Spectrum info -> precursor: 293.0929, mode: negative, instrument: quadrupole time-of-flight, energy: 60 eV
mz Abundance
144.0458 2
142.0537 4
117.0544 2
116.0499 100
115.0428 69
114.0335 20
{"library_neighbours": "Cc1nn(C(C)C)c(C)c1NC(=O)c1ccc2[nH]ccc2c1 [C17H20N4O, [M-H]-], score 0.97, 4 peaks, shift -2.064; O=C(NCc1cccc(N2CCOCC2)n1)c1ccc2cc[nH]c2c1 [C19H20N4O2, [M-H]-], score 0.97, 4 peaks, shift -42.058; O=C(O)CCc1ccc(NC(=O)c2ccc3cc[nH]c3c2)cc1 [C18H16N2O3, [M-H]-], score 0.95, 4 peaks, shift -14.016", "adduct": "[M-H]-", "candidate_formulas": "C17H14N2O3 (-0.9 ppm), C14H15FN2O4 (-4.8 ppm), C15H13F3N2O (+7.4 ppm), C7H17F3N4O3S (+9.6 ppm); 40 CHNOPSFCl formulas within 10 ppm", "formula": "C17H14N2O3", "fragments": "116.0499 C8H6N-, 115.0428 C8H5N-, 114.0335 C8H4N-", "groups": "carboxylic acid; amide; benzene ring; indole", "smiles": "Cc1ccc(C(=O)O)cc1NC(=O)c1ccc2cc[nH]c2c1"}
